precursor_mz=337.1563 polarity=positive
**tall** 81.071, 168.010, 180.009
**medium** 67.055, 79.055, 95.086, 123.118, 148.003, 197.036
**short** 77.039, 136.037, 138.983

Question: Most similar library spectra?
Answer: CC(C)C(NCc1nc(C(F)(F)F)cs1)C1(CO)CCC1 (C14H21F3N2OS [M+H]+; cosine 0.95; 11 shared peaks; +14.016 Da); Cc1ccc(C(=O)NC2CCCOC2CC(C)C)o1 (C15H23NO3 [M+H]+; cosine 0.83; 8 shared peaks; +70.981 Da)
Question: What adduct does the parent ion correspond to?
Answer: [M+H]+
Question: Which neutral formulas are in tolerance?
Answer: C15H23F3N2OS (+2.1 ppm), C12H25ClN6OS (-2.6 ppm), C16H26ClFO4 (-4.0 ppm), C15H26F2N2S2 (-4.5 ppm), C15H29ClN2S2 (+8.8 ppm); 49 CHNOPSFCl formulas within 10 ppm
Question: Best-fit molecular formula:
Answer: C15H23F3N2OS
Question: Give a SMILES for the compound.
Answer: Cc1nc(C(F)(F)F)c(CNC(CCO)C2CCCCC2)s1
Question: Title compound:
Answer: 3-cyclohexyl-3-({[2-methyl-4-(trifluoromethyl)-1,3-thiazol-5-yl]methyl}amino)propan-1-ol
Question: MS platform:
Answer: Bruker timsTOF Pro 2
Question: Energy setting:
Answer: 40 eV
Question: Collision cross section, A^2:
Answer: 175.2
